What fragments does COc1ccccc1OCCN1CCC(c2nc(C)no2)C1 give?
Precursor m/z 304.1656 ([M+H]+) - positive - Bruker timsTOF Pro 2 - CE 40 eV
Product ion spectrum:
{"mz": [77.0396,80.0504,83.0248,94.0662,95.0502,96.0819,123.0922,124.0764,125.0716,166.0979,180.1141], "h": [0.06,0.04,0.04,0.17,0.05,1.00,0.04,0.15,0.06,0.05,0.35]}
